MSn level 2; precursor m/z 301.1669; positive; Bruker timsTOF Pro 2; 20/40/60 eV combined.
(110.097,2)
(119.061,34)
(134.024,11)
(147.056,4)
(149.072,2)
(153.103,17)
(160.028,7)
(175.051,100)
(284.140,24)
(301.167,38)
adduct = [M+H]+
formula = C16H20N4O2
smiles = Cn1cc(-c2ccoc2C(=O)N2CC3CCCC3(N)C2)cn1
